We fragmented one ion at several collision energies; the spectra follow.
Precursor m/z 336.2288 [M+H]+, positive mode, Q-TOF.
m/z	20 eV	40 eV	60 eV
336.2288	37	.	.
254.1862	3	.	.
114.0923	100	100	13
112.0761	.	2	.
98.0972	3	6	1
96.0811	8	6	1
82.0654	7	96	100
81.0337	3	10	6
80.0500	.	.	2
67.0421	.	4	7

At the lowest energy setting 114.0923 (C6H12NO+) is the base peak; at the highest, 82.0654 (C5H8N+) is.
Major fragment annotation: 114.0923 C6H12NO+; 82.0654 C5H8N+
Molecular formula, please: C18H29N3O3
Structure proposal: COC1CC(C(=O)N(Cc2ccco2)C2CCN(C)CC2)N(C)C1
Annotated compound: (2S,4S)-N-[(furan-2-yl)methyl]-4-methoxy-1-methyl-N-(1-methylpiperidin-4-yl)pyrrolidine-2-carboxamide
